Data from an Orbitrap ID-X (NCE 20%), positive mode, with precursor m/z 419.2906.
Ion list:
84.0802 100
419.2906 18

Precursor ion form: [M+H]+
Determine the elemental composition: C24H38N2O4
What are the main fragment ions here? 84.0802 C5H10N+
What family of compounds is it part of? Benzodioxanes / Benzo-1,4-dioxanes
In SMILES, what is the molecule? CCCCCCCCC(=O)NC(CN1CCCC1)C(O)c1ccc2c(c1)OCCO2
